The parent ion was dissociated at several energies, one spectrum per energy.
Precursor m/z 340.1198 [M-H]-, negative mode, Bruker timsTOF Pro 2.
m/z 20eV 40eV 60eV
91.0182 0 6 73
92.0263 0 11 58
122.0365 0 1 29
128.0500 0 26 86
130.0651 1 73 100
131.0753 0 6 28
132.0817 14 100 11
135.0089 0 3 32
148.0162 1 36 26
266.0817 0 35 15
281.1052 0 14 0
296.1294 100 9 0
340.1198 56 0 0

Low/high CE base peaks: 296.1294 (C18H18NO3-) / 130.0651 (C9H8N-).
Fragments	296.1294 C18H18NO3-, 281.1052 C17H15NO3-, 266.0817 C16H12NO3-, 148.0162 C8H4O3-, 132.0817 C9H10N-, 131.0753 C9H9N-, 130.0651 C9H8N-, 128.0500 C9H6N-
Formula	C19H19NO5
Smiles	COc1cccc(C(=O)N2CCCc3c(C(=O)O)cccc32)c1OC
